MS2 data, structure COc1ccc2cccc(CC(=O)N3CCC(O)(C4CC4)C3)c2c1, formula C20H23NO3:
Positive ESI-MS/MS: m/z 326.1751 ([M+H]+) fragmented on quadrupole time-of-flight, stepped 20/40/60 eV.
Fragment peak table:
m/z | Rel. Int.
326.176 | 13
308.165 | 29
171.081 | 98
156.058 | 11
141.070 | 4
128.108 | 3
128.063 | 31
110.097 | 100
93.070 | 2
81.070 | 5
69.057 | 4
68.050 | 7
